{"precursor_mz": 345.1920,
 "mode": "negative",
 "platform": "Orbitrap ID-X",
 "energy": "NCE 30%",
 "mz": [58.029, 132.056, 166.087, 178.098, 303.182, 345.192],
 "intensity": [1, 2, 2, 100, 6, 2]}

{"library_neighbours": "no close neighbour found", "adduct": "[M-H]-", "candidate_formulas": "C13H27ClN8O (-1.0 ppm), C18H26N4O3 (-3.5 ppm), C16H25F3N4O (+3.6 ppm), C10H28ClFN8O2 (-4.3 ppm); 17 CHNOPSFCl formulas within 5 ppm", "formula": "C18H26N4O3", "fragments": "303.182 C16H23N4O2-; 178.098 C9H12N3O-", "neutral_losses": "C2H2O (ketene) to 303.182", "groups": "amide; pyridine; morpholine", "smiles": "CC(=O)NC1(C(=O)Nc2ccc(N3CCOCC3)cn2)CCCCC1"}
